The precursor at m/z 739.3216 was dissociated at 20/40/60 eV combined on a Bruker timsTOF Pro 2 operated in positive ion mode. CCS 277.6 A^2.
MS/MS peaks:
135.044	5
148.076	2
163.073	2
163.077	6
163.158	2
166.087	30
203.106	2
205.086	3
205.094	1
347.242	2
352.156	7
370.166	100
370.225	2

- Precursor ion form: [2M+H]+
- Candidate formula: C21H23NO5
- Elemental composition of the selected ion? C42H47N2O10+
- Fragment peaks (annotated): 370.166 C21H24NO5+, 352.156 C21H22NO4+, 166.087 C9H12NO2+, 163.077 C10H11O2+, 135.044 C8H7O2+
- Proposed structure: CN(Cc1ccc(C(=O)O)cc1)C(=O)CCc1ccc2c(c1)OCCCO2
